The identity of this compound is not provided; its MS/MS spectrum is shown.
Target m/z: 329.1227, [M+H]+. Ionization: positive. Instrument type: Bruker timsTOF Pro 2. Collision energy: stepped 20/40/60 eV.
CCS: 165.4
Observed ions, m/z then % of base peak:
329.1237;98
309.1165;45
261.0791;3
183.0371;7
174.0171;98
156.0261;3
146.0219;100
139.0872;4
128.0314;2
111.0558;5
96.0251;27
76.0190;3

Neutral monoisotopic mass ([M+H]+): 329.1227 - 1.0073 = 328.1154 Da
Formula: C14H15F3N4O2, +2.2 ppm, RDBE 8 (one of 59 candidates at 10 ppm).
Here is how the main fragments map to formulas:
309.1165 C14H15F2N4O2+, loss of hydrogen fluoride (FH)
261.0791 C12H10FN4O2+, loss of C2H6F2
174.0171 C7H3F3NO+, loss of C7H13N3O
146.0219 C6H3F3N+, loss of C8H13N3O2
111.0558 C5H7N2O+, loss of C9H9F3N2O
Rough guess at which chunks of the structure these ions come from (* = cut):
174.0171 *C(=O)c1cccnc1C(F)(F)F
146.0219 *c1cccnc1C(F)(F)F
Hence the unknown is CN1C(=O)NC2CN(C(=O)c3cccnc3C(F)(F)F)CCC21, corresponding to C14H15F3N4O2.
